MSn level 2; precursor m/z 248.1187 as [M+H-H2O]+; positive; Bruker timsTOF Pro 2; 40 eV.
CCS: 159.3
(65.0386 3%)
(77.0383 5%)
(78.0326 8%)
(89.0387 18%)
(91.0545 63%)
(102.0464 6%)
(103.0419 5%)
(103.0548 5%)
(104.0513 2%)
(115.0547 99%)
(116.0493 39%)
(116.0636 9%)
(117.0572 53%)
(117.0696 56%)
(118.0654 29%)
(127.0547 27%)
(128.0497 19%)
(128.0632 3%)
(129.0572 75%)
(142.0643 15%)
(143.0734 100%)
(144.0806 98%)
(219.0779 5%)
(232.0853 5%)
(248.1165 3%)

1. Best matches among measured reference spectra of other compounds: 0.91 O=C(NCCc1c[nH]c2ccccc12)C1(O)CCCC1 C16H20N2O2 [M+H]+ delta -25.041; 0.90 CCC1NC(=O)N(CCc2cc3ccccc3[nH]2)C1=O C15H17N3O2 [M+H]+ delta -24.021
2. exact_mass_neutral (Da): 265.1215
3. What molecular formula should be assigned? C16H15N3O
4. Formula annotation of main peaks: 144.0806 C10H10N+, 143.0734 C10H9N+, 129.0572 C9H7N+, 117.0572 C8H7N+, 115.0547 C9H7+
5. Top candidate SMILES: CCn1ccc2cc(NC(=O)c3ccccn3)ccc21
